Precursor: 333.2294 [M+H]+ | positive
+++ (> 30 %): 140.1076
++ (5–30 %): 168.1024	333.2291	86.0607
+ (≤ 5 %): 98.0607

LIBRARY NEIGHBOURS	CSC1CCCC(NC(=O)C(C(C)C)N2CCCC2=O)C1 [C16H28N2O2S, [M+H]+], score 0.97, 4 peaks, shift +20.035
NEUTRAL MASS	332.2212
FORMULA	C18H28N4O2
FRAGMENTS	168.1024 C9H14NO2+; 140.1076 C8H14NO+; 98.0607 C5H8NO+; 86.0607 C4H8NO+
SMILES	Cc1c(NC(=O)C(C(C)C)N2CCCC2=O)cnn1C1CCCC1
INSTRUMENT	Bruker timsTOF Pro 2
COLLISION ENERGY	20/40/60 eV combined
CCS	185.3
